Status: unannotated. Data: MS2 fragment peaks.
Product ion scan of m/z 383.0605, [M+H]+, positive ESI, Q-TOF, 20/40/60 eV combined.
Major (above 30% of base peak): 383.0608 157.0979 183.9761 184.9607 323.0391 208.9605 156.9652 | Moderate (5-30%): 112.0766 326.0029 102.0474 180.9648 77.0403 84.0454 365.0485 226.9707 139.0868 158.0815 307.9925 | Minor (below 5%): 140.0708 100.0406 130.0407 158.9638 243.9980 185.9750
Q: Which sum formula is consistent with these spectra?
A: C16H19BrN2O4
Q: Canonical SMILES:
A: O=C(O)CC(NC(=O)C1CC(=O)N(CC)C1)c1cccc(Br)c1
